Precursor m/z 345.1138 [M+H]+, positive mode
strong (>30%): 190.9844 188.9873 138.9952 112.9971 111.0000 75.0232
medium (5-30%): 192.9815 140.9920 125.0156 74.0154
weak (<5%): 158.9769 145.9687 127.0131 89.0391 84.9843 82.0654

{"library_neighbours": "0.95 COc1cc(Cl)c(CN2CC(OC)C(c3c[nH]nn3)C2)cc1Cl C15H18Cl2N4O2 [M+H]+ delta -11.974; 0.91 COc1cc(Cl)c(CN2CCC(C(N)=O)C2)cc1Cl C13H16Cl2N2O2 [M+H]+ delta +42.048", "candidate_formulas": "C10H20N2O11 (-0.5 ppm), C10H19F2N4O5P (+1.2 ppm), C12H14F6N4O (-1.9 ppm), C16H22Cl2N2O2 (+2.0 ppm); 94 CHNOPSFCl formulas within 10 ppm", "formula": "C16H22Cl2N2O2", "precursor_ion": "C16H23Cl2N2O2+", "fragments": "188.9873 C8H7Cl2O+; 145.9687 C6H4Cl2+; 138.9952 C7H4ClO+; 125.0156 C7H6Cl+; 111.0000 C6H4Cl+", "smiles": "CNC(=O)CC1CCN(Cc2cc(Cl)c(OC)cc2Cl)CC1", "instrument": "Bruker timsTOF Pro 2", "collision_energy": "60 eV", "ccs": "178.0"}
